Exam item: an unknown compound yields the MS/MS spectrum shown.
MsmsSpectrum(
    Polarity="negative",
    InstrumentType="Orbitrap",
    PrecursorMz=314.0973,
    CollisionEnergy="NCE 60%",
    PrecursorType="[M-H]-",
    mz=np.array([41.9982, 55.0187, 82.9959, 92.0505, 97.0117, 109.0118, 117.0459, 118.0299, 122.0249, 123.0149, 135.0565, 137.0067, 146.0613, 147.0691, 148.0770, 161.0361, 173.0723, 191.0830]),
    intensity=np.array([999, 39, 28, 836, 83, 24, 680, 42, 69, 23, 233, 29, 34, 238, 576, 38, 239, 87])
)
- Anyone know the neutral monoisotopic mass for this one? 315.1041
- State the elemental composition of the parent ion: C16H16N3O2S-
- Composition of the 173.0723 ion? C10H9N2O-
- Which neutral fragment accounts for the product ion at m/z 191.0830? C6H5NS
- Formula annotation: C16H17N3O2S
- Molecular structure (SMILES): CCC(=O)Nc1ccc(C(=O)NN=Cc2sccc2C)cc1
